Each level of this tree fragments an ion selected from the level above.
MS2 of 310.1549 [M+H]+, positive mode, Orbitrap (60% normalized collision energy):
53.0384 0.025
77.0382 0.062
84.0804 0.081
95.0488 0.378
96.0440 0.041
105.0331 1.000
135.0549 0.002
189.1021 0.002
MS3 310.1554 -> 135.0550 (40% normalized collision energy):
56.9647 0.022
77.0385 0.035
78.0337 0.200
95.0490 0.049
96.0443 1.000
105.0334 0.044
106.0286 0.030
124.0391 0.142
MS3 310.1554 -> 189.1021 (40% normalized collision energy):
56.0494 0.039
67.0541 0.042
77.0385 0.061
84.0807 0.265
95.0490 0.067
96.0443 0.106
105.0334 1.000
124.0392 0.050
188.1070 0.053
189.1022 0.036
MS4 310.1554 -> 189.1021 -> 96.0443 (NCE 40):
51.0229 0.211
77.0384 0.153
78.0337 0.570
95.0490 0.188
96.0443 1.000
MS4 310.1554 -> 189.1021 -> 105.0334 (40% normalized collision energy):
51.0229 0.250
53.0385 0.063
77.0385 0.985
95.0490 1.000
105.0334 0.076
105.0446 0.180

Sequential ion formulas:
C18H20N3O2+ -(C11H13NO)-> C7H7N2O+
C18H20N3O2+ -(C7H7NO)-> C11H13N2O+ -(C6H7N)-> C5H6NO+
C18H20N3O2+ -(C7H7NO)-> C11H13N2O+ -(C4H8N2)-> C7H5O+
Anyone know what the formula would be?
C18H19N3O2
Connectivity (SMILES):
O=C(NC1CCCN(C(=O)c2ccccc2)C1)c1ccccn1
